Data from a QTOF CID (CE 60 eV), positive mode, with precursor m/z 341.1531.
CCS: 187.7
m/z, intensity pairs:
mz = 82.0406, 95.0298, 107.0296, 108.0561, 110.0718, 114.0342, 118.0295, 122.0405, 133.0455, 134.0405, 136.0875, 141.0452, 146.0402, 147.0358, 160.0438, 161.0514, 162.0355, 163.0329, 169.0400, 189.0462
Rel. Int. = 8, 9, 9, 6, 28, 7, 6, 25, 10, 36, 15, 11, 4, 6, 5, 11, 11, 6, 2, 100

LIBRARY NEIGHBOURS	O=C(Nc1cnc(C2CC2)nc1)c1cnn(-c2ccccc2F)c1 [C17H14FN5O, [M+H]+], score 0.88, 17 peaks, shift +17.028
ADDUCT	[M+H]+
FORMULA	C17H17FN6O
PRECURSOR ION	C17H18FN6O+
SMILES	C1CCc2nnc(C(C)NC(=O)c3cnn(-c4ccccc4F)c3)n21
